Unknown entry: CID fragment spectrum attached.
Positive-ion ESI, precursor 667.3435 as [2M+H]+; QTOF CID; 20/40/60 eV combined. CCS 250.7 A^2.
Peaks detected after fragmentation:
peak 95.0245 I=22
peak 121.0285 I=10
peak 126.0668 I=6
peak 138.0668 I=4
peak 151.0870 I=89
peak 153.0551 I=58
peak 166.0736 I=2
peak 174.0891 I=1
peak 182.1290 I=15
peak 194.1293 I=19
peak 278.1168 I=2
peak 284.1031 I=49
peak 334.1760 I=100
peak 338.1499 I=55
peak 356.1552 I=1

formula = C17H23N3O4
rdbe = 8
smiles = COC(=O)c1cc(CN(C)C(=O)c2cnn(C(C)(C)C)c2)oc1C
